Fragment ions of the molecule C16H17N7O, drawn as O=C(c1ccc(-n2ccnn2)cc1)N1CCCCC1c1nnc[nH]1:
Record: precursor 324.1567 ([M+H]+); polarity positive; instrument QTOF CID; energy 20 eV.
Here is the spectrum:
84.081:12 / 116.050:3 / 144.045:100 / 172.051:27 / 255.124:6 / 296.151:2 / 324.157:21
